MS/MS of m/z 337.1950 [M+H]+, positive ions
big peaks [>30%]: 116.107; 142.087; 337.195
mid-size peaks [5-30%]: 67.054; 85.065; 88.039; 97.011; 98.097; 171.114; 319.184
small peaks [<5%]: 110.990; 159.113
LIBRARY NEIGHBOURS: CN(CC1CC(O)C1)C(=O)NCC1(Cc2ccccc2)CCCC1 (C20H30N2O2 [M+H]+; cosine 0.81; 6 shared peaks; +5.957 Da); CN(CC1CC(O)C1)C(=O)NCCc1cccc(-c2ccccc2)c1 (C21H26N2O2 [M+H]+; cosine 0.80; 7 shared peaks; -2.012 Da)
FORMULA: C18H28N2O2S
PRECURSOR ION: C18H29N2O2S+
RDBE: 6
GROUPS: alcohol, urea, thiophene
SMILES: CN(CC1CC(O)C1)C(=O)NCC1(c2cccs2)CCCCC1
INSTRUMENT: Bruker timsTOF Pro 2
COLLISION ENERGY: stepped 20/40/60 eV
CCS: 178.9
